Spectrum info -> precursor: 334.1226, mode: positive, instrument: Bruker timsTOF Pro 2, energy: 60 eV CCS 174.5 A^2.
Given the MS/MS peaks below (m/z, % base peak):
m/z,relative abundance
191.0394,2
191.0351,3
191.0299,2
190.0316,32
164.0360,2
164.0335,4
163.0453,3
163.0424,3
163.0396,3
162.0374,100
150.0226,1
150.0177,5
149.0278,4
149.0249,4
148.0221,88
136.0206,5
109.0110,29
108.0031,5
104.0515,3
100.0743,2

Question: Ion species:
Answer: [M+H]+
Question: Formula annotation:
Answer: C16H19N3O3S
Question: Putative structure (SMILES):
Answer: CC(C)(CNC(=O)C12CCC(=O)N1c1ccccc1S2)C(N)=O
